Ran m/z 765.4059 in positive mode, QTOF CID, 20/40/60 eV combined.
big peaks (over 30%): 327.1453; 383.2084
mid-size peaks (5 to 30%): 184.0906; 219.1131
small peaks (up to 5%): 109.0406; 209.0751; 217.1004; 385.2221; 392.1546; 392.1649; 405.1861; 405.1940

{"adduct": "[2M+H]+", "neutral_mass": "382.2005", "precursor_ion": "C42H53N8O6+", "formula": "C21H26N4O3", "groups": "amide; carbamate; benzene ring; pyrazole", "smiles": "Cc1cc(C(=O)N2CCc3c(cccc3N3CCOC3=O)C2)nn1C(C)(C)C"}
